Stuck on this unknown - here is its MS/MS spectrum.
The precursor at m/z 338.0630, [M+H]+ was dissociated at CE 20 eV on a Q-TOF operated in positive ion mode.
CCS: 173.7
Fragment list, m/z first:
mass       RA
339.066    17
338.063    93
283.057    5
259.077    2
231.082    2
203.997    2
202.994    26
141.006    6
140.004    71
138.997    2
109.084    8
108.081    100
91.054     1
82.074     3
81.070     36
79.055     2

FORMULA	C14H15N3O3S2
SMILES	CS(=O)(=O)c1sccc1-c1noc(C2(C#N)CCCCC2)n1
